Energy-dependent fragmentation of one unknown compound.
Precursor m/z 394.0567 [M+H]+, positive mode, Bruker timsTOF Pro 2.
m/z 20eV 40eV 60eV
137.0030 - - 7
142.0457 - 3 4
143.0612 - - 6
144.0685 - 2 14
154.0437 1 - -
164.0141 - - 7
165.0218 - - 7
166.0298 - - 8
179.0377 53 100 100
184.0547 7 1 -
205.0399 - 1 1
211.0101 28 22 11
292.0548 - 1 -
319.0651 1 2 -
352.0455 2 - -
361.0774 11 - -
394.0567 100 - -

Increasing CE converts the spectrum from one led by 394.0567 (C16H17ClN5OS2+) to one led by 179.0377 (C9H8ClN2+).
fragments: 179.0377 C9H8ClN2+; 144.0685 C9H8N2+
formula: C16H16ClN5OS2
smiles: CC(=O)N(c1nnc(SCc2nc3cc(Cl)ccc3n2C)s1)C1CC1
